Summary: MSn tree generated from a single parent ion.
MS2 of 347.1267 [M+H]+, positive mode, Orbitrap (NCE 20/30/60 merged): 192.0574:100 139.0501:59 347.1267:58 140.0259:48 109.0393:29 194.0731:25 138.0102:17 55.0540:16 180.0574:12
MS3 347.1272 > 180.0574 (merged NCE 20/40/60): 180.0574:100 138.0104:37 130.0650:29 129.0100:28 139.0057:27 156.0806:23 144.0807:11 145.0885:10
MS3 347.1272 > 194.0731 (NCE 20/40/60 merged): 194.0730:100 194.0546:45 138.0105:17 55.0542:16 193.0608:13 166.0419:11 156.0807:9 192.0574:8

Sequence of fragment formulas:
C17H20ClN4O2+ -(C7H9N3O2)-> C10H11ClN+
C17H20ClN4O2+ -(C6H7N3O2)-> C11H13ClN+
1. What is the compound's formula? C17H19ClN4O2
2. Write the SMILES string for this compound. COc1nccc(C(=O)NCC2CCN(c3ccc(Cl)cc3)C2)n1
